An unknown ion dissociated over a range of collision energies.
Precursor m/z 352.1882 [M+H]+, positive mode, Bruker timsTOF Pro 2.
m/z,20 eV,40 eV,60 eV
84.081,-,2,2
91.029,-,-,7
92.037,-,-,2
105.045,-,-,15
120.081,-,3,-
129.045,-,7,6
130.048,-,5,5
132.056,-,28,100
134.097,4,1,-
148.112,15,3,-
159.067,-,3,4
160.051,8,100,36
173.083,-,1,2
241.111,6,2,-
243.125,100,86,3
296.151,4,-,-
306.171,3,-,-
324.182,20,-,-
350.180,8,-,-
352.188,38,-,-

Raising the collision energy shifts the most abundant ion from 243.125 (C13H15N4O+) to 132.056 (C7H6N3+).
1. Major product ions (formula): 243.125 C13H15N4O+; 160.051 C8H6N3O+; 132.056 C7H6N3+; 105.045 C6H5N2+
2. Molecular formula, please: C18H21N7O
3. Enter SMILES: Cc1nc2c(C(=O)N3CCCC3Cn3cc(C4CC4)nn3)ccnc2[nH]1
